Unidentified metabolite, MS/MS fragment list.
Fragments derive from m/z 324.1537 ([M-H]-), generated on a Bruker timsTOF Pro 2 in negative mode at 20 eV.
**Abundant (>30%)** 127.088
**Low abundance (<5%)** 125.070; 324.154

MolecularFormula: C16H21F2N3O2. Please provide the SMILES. c1c(C(C)CNC(=O)N2CCCC2C(=O)NC)ccc(F)c1F. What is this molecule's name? N1-[2-(3,4-difluorophenyl)propyl]-N2-methylpyrrolidine-1,2-dicarboxamide.
